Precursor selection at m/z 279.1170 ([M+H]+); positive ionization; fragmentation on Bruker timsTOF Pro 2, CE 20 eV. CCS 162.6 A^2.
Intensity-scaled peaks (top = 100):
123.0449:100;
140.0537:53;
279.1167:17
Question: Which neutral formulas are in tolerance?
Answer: C12H12F2N6 (+2.1 ppm), C14H18N2O2S (+3.0 ppm), C16H19ClO2 (+8.5 ppm); 28 CHNOPSFCl formulas within 10 ppm
Question: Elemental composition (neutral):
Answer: C14H18N2O2S
Question: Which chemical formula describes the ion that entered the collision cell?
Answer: C14H19N2O2S+
Question: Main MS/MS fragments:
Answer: 140.0537 C7H10NS+, 123.0449 C7H7O2+
Question: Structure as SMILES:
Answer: CCC(NC(=O)c1c(C)coc1C)c1nc(C)cs1
